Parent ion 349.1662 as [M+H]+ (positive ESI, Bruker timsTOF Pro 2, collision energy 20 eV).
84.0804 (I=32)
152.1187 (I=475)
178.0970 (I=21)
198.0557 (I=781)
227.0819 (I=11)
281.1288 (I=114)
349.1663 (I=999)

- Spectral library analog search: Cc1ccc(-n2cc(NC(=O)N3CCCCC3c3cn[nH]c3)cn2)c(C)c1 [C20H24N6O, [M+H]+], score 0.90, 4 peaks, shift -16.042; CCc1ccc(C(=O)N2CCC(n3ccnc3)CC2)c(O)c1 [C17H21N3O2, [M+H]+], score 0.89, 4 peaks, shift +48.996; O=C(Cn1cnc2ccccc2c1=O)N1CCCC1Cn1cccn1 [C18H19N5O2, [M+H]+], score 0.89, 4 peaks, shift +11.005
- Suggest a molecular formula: C20H20N4O2
- Peak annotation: 281.1288 C17H17N2O2+, 198.0557 C12H8NO2+, 152.1187 C8H14N3+
- What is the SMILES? O=C(c1ccc(-c2ccccc2)[nH]c1=O)N1CCCC(n2cccn2)C1
